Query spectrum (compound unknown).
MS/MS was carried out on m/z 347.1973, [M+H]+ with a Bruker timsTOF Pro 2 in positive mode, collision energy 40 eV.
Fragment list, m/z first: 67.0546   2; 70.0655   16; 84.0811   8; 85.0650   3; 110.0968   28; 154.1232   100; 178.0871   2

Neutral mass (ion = [M+H]+): 347.1973 - 1.0073 = 346.1900 Da.
We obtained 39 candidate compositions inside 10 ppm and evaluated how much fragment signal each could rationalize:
C12H26N8O2S +0.2 ppm, 100%
C19H26N2O4 +2.2 ppm, 100%
C17H23FN6O -5.0 ppm, 100%
C13H27N6O3P +5.2 ppm, 100%
C15H22N8O2 +10.0 ppm, 100%
Explained-intensity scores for C19H26N2O4 and C15H22N8O2 are indistinguishable; the molecular formula is C19H26N2O4 (+2.2 ppm, RDBE 8).
Identify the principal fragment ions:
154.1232 C9H16NO+, loss of C10H11NO3
110.0968 C7H12N+, loss of C12H15NO4
84.0811 C5H10N+, loss of C14H17NO4
70.0655 C4H8N+, loss of C15H19NO4; pyrrolinium (proline/pyrrolidine immonium)
Bond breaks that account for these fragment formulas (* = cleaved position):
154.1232 *C1CCCN1C1CCOCC1
70.0655 *C1CCCN1*
Structure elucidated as CCOC(=O)c1cccc(NC(=O)C2CCCN2C2CCOCC2)c1; its formula is C19H26N2O4.
